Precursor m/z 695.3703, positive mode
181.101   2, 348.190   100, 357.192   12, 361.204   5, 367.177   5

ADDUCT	[2M+H]+
FORMULA	C16H24F3N3O2
INSTRUMENT	Bruker timsTOF Pro 2
COLLISION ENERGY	20 eV
CCS	260.8
